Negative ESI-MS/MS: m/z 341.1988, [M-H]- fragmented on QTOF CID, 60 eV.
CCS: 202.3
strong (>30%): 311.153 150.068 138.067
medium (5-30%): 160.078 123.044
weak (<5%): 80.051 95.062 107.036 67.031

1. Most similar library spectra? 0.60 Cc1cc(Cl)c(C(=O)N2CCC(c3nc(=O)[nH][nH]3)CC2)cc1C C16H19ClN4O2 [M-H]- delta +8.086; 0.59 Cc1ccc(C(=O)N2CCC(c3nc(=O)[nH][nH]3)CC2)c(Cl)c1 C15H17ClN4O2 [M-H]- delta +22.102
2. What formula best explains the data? C19H26N4O2
3. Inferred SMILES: CCC(C)(C)c1ccc(C(=O)N2CCC(c3nc(=O)[nH][nH]3)CC2)cc1
